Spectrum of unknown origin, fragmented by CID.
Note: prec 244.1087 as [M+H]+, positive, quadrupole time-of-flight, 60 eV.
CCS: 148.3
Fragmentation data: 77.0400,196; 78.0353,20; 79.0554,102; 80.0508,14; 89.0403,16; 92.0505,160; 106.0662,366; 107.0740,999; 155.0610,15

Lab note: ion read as [M+H]+, so M = 244.1087 - 1.0073 = 243.1014 Da.
formula_candidates=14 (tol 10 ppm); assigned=C13H13N3O2; error=+2.7 ppm; rdbe=9
Product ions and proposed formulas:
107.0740 C7H9N+, loss of C6H5N2O2
106.0662 C7H8N+, loss of C6H6N2O2
92.0505 C6H6N+, loss of C7H8N2O2
77.0400 C6H5+, loss of C7H9N3O2
Fragment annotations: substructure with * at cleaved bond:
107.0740 *Cc1cccc(C)n1
106.0662 *Cc1cccc(C)n1
92.0505 *c1cccc(C)n1
All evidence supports C13H13N3O2 with the connectivity Cc1cccc(CNc2cccc(C(=O)O)n2)n1.
